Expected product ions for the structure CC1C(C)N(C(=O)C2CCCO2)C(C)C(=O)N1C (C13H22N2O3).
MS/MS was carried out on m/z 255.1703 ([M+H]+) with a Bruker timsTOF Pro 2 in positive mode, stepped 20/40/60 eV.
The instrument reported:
peaks = {
    255.1705: 0.50,
    227.1747: 0.03,
    184.1343: 0.09,
    170.1170: 0.03,
    157.1338: 1.00,
    155.1182: 0.05,
    129.1386: 0.04,
    114.0915: 0.15,
    100.0760: 0.13,
    98.0966: 0.04,
    86.0966: 0.31,
    72.0806: 0.03,
    71.0492: 0.44,
    70.0648: 0.03
}
Ion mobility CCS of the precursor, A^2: 156.5
